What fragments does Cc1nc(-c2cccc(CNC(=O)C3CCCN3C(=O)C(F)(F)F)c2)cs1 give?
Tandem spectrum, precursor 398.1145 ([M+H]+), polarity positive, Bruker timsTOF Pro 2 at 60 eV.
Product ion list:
≤ 5 %: [68.980; 115.055; 121.011; 173.029 [C10H7NS+]; 187.046]
5–30 %: [103.055; 166.048 [C6H7F3NO+]]
> 30 %: [147.027; 188.053 [C11H10NS+]]
